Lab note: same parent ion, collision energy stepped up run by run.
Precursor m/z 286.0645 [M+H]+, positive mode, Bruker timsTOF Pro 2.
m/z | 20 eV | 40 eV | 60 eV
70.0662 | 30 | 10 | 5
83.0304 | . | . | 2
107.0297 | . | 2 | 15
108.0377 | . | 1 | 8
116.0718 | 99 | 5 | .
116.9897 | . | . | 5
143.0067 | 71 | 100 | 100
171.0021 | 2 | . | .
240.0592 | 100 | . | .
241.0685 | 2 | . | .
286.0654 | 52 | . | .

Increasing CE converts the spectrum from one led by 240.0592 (C12H12ClFNO+) to one led by 143.0067 (C7H5ClF+).
1. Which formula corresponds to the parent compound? C13H13ClFNO3
2. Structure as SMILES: O=C(O)C1CCCN1C(=O)Cc1c(F)cccc1Cl
